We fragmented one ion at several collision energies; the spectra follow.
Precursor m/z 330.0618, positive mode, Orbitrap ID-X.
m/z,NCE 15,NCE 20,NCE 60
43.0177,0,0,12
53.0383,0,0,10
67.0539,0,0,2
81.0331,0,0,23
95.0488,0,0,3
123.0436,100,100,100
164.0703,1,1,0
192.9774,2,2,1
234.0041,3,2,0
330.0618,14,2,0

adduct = [M+H-H2O]+
fragments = 123.0436 C7H7O2+, 81.0331 C5H5O+, 53.0383 C4H5+, 43.0177 C2H3O+
formula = C17H17NO3S2
smiles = s1c(-c2cccs2)ccc1C(O)CNC(=O)c1cc(C)oc1C
name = N-(2-{[2,2'-bithiophene]-5-yl}-2-hydroxyethyl)-2,5-dimethylfuran-3-carboxamide
